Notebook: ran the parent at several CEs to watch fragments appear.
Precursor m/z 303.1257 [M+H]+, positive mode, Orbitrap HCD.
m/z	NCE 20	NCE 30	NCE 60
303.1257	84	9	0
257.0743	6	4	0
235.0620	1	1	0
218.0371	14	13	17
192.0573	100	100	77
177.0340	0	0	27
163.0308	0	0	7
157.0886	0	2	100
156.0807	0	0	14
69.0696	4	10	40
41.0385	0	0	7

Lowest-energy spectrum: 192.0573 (C11H11ClN+) on top. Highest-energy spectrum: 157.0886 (C11H11N+) on top.
Question: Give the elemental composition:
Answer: C17H19ClN2O
Question: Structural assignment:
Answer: Cc1[nH]c(-c2ccc(Cl)cc2)cc1C(=O)NC1CCCC1
